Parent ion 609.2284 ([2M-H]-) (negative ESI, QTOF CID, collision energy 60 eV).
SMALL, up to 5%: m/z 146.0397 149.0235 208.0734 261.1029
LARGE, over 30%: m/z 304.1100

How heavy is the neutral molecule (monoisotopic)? 305.1176
What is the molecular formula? C15H16FN3O3
Which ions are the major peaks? 304.1100 C15H15FN3O3-
